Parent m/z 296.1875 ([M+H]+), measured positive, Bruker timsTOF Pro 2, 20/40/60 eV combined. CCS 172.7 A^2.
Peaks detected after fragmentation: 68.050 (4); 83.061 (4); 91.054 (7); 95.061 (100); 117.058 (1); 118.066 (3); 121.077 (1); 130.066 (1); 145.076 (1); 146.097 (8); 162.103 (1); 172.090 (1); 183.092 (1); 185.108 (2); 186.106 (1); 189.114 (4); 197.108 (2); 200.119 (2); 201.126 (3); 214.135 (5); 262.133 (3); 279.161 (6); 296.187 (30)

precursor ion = C17H22N5+
formula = C17H21N5
groups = aniline nitrogen; benzene ring; imidazole; pyrazole
smiles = CCc1c(NCc2cn(C)cn2)cnn1-c1ccccc1C
name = 5-ethyl-N-[(1-methyl-1H-imidazol-4-yl)methyl]-1-(2-methylphenyl)-1H-pyrazol-4-amine
